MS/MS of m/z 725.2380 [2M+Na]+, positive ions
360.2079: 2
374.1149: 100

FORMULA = C16H21N3O4S
RDBE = 8
INSTRUMENT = Bruker timsTOF Pro 2
COLLISION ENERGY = 20 eV
CCS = 266.3
